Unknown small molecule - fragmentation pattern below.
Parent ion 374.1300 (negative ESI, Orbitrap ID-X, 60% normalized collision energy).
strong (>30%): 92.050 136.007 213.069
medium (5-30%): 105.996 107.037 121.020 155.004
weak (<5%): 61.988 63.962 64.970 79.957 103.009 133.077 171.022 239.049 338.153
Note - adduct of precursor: [M+Cl]-. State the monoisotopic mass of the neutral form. 339.1617. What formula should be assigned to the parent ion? C16H25ClN3O3S-. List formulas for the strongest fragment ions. 121.020 C3H7NO2S-; 105.996 C2H4NO2S-; 92.050 C6H6N-; 64.970 HO2S-; 63.962 O2S-. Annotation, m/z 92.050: C6H6N-. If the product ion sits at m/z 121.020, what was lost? C13H18ClN2O. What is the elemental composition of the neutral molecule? C16H25N3O3S. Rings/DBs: 6. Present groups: sulfonamide, urea, benzene ring. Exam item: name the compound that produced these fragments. 4-{[(cyclohexylamino)carbonyl]amino}-N-isopropylbenzenesulfonamide. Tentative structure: CC(C)NS(=O)(=O)c1ccc(NC(=O)NC2CCCCC2)cc1.
